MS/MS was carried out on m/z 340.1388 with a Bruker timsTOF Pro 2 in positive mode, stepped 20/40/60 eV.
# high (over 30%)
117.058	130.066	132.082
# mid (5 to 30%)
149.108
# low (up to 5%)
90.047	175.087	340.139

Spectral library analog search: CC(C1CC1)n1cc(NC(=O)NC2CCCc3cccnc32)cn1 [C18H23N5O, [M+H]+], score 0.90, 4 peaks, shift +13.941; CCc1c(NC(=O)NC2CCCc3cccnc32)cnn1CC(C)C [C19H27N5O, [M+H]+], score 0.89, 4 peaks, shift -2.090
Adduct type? [M+H]+
Possible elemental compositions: C15H16F3N5O (+2.4 ppm), C10H22F4N3O3P (-5.8 ppm), C11H23FN5O2PS (+6.2 ppm), C14H26FNO3S2 (-6.8 ppm), C10H19F2N7O2S (+7.7 ppm); 48 CHNOPSFCl formulas within 10 ppm
What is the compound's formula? C15H16F3N5O
Elemental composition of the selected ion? C15H17F3N5O+
Can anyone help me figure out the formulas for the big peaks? 175.087 C10H11N2O+
Count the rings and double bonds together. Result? 9
Q: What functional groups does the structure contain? urea, pyridine, pyrazole, trifluoromethyl
Write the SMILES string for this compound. Cn1cc(NC(=O)NC(c2ccccn2)C2CC2)c(C(F)(F)F)n1
